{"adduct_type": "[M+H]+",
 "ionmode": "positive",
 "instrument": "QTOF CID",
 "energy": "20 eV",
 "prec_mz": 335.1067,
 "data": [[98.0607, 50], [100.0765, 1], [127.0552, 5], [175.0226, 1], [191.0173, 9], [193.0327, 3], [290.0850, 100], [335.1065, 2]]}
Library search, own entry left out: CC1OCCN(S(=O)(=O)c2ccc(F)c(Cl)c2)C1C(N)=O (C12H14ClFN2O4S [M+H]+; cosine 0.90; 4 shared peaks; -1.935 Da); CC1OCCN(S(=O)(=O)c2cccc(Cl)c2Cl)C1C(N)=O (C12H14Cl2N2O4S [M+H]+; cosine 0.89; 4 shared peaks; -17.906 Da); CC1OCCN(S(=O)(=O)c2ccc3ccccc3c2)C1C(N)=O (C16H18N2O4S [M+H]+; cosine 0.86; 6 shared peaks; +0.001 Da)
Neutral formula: C16H18N2O4S
Can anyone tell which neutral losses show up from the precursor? CH3NO (formamide (or NH3 + CO)) to 290.0850
Does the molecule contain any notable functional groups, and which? amide; sulfonamide; benzene ring; morpholine
What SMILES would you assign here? CC1OCCN(S(=O)(=O)c2cccc3ccccc23)C1C(N)=O
